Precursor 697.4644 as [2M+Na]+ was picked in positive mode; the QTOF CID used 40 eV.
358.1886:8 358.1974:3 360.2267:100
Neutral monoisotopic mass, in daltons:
337.2365
Identify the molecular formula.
C18H31N3O3
Which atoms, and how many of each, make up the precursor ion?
C36H62N6NaO6+
Peak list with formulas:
360.2267 C18H31N3NaO3+
